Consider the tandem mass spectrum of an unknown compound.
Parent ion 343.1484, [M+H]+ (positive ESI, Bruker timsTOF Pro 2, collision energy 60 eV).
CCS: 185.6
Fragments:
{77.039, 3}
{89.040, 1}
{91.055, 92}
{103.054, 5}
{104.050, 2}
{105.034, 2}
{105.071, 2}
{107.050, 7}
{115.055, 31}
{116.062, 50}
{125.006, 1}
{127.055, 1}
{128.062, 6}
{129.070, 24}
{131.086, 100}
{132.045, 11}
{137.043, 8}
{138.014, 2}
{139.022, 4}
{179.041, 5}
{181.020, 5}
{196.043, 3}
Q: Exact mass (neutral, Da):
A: 342.1402
Q: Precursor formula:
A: C19H23N2O2S+
Q: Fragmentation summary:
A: 137.043 C8H9S+; 132.045 C8H6NO+; 131.086 C10H11+; 129.070 C10H9+; 128.062 C10H8+; 116.062 C9H8+; 115.055 C9H7+; 91.055 C7H7+
Q: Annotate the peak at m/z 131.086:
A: C10H11+
Q: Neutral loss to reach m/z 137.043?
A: C11H14N2O2
Q: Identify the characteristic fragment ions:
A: 91.055 = benzyl/tropylium
Q: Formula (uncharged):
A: C19H22N2O2S
Q: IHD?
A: 10
Q: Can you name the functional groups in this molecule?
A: urea, benzene ring
Q: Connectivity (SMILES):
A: c1(S(C)=O)ccc(CNC(=O)NCc2ccc3c(c2)CCC3)cc1
